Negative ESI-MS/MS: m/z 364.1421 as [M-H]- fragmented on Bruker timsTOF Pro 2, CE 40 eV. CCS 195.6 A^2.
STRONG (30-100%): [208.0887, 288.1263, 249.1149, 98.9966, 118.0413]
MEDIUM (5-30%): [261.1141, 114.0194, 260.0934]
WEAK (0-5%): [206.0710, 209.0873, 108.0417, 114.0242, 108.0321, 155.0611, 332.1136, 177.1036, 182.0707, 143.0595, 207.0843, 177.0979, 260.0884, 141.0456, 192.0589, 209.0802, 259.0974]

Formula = C19H19N5O3
Smiles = c1(-n2nc(C)c3c(C(=O)NCC(=O)OC)cc(C4CC4)nc32)ccccn1
